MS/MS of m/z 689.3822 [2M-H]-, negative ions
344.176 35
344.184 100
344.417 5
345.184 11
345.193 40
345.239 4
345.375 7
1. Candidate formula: C20H27NO4
2. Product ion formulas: 344.184 C20H26NO4-
3. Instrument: Bruker timsTOF Pro 2
4. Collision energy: 20 eV
5. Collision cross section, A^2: 264.8
